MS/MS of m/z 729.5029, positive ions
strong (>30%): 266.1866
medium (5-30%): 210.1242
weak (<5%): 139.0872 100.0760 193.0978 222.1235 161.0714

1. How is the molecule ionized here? [2M+H]+
2. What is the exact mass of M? 364.2474
3. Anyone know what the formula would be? C19H32N4O3
4. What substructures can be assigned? lactam, methoxy, secondary amine, pyrazole
5. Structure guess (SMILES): COCCn1cc(C2C(CNC3CCOC3)CC(=O)N2C(C)(C)C)cn1
6. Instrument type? Bruker timsTOF Pro 2
7. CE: 60 eV
8. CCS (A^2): 277.0
